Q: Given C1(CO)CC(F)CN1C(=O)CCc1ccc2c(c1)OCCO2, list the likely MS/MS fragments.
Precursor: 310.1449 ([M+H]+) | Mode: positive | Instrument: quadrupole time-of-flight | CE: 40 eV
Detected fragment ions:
0-5%	121.0655; 123.0445 [C7H7O2+]; 163.0760
5-30%	82.0661 [C5H8N+]
30-100%	102.0719 [C5H9FN+]; 120.0826 [C5H11FNO+]; 149.0604
CCS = 163.0
